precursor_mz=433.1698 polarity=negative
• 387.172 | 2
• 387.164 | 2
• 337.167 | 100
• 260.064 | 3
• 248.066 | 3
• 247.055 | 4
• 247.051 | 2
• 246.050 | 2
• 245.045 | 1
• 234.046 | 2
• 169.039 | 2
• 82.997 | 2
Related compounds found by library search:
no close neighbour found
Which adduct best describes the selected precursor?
[M+HCOO]-
Formula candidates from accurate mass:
C20H22F2N4O2 (+1.3 ppm), C13H29ClN4O7 (-2.3 ppm), C12H21FN10O4 (-3.9 ppm), C14H25ClN8O3 (-5.7 ppm); 100 CHNOPSFCl formulas within 10 ppm
Composition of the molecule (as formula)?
C20H22F2N4O2
Label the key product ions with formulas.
337.167 C19H21N4O2-; 260.064 C13H8F2N3O-
Substance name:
1-[3-cyano-6-(difluoromethoxy)quinolin-4-yl]-N-propylpiperidine-4-carboxamide
Structure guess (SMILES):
CCCNC(=O)C1CCN(c2c(C#N)cnc3ccc(OC(F)F)cc23)CC1
Instrument:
Bruker timsTOF Pro 2
CE:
40 eV
CCS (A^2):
196.0
